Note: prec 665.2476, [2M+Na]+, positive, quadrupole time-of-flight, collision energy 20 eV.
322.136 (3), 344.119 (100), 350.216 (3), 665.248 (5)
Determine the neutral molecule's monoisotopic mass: 321.1289. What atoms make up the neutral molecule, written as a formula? C16H17F2N3O2. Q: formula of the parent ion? C32H34F4N6NaO4+.
